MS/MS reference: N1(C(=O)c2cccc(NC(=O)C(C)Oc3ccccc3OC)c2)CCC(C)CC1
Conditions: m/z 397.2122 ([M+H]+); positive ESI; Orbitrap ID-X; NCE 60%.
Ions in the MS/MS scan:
#M/Z | Rel. Int. | Annotation
55.0541 | 27 | C4H7+
95.0488 | 32 | C6H7O+
105.0333 | 57 | C7H5O+
120.0441 | 49 | C7H6NO+
123.0438 | 16 | C7H7O2+
126.0910 | 22 | C7H12NO+
146.0597 | 47 | C9H8NO+
174.0548 | 82 | C10H8NO2+
218.1413 | 41 | C13H18N2O+
219.1493 | 20 | C13H19N2O+
245.1647 | 27 | C15H21N2O+
273.1598 | 100 | C16H21N2O2+
